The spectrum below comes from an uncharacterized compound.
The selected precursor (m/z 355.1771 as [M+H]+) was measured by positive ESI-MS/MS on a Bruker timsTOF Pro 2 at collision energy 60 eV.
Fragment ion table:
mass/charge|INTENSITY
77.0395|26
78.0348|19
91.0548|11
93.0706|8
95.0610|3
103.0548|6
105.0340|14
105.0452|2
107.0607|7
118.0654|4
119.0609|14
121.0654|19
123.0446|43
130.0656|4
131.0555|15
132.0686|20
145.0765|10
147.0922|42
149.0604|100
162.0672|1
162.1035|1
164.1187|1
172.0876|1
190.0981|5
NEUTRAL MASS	354.1692
PRECURSOR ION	C19H23N4O3+
FRAGMENTS	149.0604 C9H9O2+; 147.0922 C9H11N2+; 132.0686 C8H8N2+; 123.0446 C7H7O2+; 121.0654 C8H9O+; 105.0340 C7H5O+; 78.0348 C5H4N+; 77.0395 C6H5+
DIAGNOSTIC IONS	91.0548 = benzyl/tropylium; 77.0395 = phenyl
FORMULA	C19H22N4O3
RDBE	11
GROUPS	aniline nitrogen; urea; benzene ring; pyridine; pyrrolidine
SMILES	O=C(NCc1ccc2c(c1)OCCO2)NC1CCN(c2ccccn2)C1
NAME	1-[(2,3-dihydro-1,4-benzodioxin-6-yl)methyl]-3-[1-(pyridin-2-yl)pyrrolidin-3-yl]urea
